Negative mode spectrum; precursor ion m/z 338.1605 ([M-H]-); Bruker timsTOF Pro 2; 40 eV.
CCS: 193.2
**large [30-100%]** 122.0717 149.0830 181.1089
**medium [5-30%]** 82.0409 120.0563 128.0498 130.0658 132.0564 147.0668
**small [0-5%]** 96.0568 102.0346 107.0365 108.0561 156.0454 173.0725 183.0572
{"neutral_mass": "339.1695", "precursor_ion": "C18H20N5O2-", "fragments": "181.1089 C8H13N4O-; 149.0830 C7H9N4-; 132.0564 C7H6N3-; 130.0658 C9H8N-; 122.0717 C6H8N3-", "formula": "C18H21N5O2", "name": "4-{3-[(2S,4R)-4-methoxy-2-(3-methyl-1H-1,2,4-triazol-5-yl)pyrrolidin-1-yl]-3-oxopropyl}benzonitrile", "smiles": "COC1CC(c2nc(C)n[nH]2)N(C(=O)CCc2ccc(C#N)cc2)C1"}
